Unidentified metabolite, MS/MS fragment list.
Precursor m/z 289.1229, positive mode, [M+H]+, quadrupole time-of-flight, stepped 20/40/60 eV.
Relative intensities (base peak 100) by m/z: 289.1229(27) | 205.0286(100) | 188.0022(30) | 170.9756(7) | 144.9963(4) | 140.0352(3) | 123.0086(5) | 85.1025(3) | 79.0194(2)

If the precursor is [M+H]+, then M = 289.1229 - 1.0073 = 288.1156 Da.
35 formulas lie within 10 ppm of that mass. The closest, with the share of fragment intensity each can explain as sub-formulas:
C9H21FN2O5S +0.4 ppm, 100%
C11H18FN4O2P +1.7 ppm, 98%
C12H20N2O4S +4.3 ppm, 100%
C10H22F2N2OS2 +5.1 ppm, 99%
Fragment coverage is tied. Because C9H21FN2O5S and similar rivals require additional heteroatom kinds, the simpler C12H20N2O4S is chosen (+4.3 ppm; RDBE 4).
Breaking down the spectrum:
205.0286 C6H9N2O4S+, loss of C6H12
188.0022 C6H6NO4S+, loss of C6H15N
170.9756 C6H3O4S+, loss of C6H18N2
144.9963 C5H5O3S+, loss of C7H16N2O
85.1025 C6H13+, loss of C6H8N2O4S
The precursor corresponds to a C12H20N2O4S species with structure Cc1oc(C(=O)NC(C)C(C)(C)C)cc1S(N)(=O)=O.
